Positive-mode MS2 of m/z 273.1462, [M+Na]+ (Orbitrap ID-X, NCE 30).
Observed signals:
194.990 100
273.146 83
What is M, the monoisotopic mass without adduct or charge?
250.1569
Formula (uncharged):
C15H22O3
